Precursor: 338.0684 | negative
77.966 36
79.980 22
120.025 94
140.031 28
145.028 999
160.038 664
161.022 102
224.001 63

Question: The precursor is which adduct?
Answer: [M-H]-
Question: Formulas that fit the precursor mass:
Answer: C13H16F3NO4S (+1.4 ppm), C11H22Cl2F2NO2P (+6.9 ppm), C9H19ClFNO9 (+7.2 ppm), C13H13F4NO5 (+7.9 ppm), C8H14F5N5O2S (-9.3 ppm); 86 CHNOPSFCl formulas within 10 ppm
Question: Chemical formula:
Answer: C13H16F3NO4S
Question: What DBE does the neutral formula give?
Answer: 5
Question: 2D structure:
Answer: CC(C)CC(NS(=O)(=O)c1cccc(C(F)(F)F)c1)C(=O)O
Question: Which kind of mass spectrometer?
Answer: Bruker timsTOF Pro 2
Question: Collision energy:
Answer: 60 eV
Question: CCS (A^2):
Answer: 169.4
